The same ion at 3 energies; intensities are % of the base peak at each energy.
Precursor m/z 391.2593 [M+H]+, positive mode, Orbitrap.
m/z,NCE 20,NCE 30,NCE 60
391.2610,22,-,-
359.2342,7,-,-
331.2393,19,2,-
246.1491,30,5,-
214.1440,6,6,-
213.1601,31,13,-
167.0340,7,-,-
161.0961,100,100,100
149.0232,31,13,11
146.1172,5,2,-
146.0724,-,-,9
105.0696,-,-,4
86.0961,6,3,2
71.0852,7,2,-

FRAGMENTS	331.2393 C20H31N2O2+; 246.1491 C15H20NO2+; 213.1601 C11H21N2O2+; 161.0961 C11H13O+
FORMULA	C22H34N2O4
SMILES	COC(=O)C(CC(C)C)NC(=O)CCCNC(=O)c1ccc(C(C)(C)C)cc1
